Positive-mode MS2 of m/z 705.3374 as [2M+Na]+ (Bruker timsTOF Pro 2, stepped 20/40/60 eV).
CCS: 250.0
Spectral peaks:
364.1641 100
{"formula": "C19H23N3O3"}
